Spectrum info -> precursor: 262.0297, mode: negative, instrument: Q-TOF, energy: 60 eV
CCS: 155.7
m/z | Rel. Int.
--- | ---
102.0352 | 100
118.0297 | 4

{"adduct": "[M-H]-", "formula": "C11H9N3O3S", "fragments": "102.0352 C7H4N-", "groups": "nitrile; sulfonamide; benzene ring", "smiles": "c1ccc(S(=O)(=O)Nc2cc(C)on2)cc1C#N"}
